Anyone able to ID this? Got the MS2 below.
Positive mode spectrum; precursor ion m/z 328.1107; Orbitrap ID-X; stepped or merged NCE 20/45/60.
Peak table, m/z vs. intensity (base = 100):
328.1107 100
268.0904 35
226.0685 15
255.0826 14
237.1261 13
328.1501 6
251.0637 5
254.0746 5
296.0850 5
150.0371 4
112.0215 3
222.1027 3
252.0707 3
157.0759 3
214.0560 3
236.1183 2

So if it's [M+H]+, the molecule itself is 328.1107 - 1.0073 = 327.1034 Da.
Formula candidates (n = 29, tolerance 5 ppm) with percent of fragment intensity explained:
C17H17N3O2S -2.2 ppm, 98%
C10H14FN9OS +2.5 ppm, 96%
C8H19FN7O2PS -2.6 ppm, 98%
Tie-break: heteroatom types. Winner C17H17N3O2S (-2.2 ppm, RDBE 11); runner-up C8H19FN7O2PS needs more element kinds.
MS2 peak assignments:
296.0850 C16H14N3OS+, loss of methanol (CH4O)
268.0904 C15H14N3S+, loss of C2H4O2
254.0746 C14H12N3S+, loss of C3H6O2
251.0637 C15H11N2S+, loss of C2H7NO2
222.1027 C14H12N3+, loss of C3H6O2S
Cleavage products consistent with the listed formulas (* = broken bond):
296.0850 *C(=O)CSc1cc(C)nc2c(-c3ccccc3)c(C)nn12
268.0904 *CSc1cc(C)nc2c(-c3ccccc3)c(C)nn12
254.0746 *Sc1cc(C)nc2c(-c3ccccc3)c(C)nn12
222.1027 *c1cc(C)nc2c(-c3ccccc3)c(C)nn12
The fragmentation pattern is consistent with c1cccc(-c2c(C)nn3c(SCC(=O)OC)cc(C)nc23)c1, formula C17H17N3O2S.
